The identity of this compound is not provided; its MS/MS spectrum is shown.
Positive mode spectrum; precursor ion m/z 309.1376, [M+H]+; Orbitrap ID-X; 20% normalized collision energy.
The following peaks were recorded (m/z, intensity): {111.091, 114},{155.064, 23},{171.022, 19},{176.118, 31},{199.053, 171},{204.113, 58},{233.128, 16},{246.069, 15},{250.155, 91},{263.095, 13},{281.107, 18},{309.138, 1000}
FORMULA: C14H20N4O2S
SMILES: C(=O)(OCC)C1=C(C)NC(=S)NC1c1cn(CC)nc1C
NAME: ethyl 4-(1-ethyl-3-methyl-1H-pyrazol-4-yl)-6-methyl-2-thioxo-1,2,3,4-tetrahydro-5-pyrimidinecarboxylate
